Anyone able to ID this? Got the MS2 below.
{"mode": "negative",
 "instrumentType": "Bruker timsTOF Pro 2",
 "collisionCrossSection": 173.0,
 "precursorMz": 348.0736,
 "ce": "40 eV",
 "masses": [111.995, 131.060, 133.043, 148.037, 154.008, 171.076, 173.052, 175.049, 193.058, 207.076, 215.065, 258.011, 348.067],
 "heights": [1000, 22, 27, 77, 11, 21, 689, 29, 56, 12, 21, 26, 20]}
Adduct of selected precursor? [M-H]-
How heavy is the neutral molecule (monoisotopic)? 349.0805
Precursor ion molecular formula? C14H14ClF3N3O2-
Write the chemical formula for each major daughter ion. 148.037 C6H5F3N-, 111.995 C5H3ClN-
Propose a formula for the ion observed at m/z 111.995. C5H3ClN-
From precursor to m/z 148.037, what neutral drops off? C8H9ClN2O2
Molecular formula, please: C14H15ClF3N3O2
Double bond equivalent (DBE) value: 7
Structural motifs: amide, pyridine, piperidine, trifluoromethyl, aryl chloride
Candidate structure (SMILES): CC(=O)N1CC(NC(=O)c2ccncc2Cl)CCC1C(F)(F)F
